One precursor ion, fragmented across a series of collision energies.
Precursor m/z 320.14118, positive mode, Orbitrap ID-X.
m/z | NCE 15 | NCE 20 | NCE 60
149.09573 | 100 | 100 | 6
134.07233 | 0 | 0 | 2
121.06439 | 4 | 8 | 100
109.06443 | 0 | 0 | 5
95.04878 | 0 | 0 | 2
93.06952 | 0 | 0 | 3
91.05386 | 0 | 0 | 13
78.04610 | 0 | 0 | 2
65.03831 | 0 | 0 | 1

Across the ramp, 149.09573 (C10H13O+) is the base peak at the low end and 121.06439 (C8H9O+) at the high end.
1. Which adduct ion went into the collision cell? [M+H]+
2. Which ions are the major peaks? 149.09573 C10H13O+; 121.06439 C8H9O+; 91.05386 C7H7+
3. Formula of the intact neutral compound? C18H22ClNO2
4. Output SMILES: CCC(NCC(O)c1ccc(Cl)cc1)c1ccc(OC)cc1
